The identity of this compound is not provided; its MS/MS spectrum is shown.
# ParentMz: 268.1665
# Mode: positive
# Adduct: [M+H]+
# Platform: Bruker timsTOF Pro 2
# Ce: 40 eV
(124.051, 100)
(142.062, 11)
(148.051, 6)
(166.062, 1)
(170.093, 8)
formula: C13H21N3O3
smiles: CCOC(=O)c1cn(C)nc1NC(=O)CC(C)(C)C
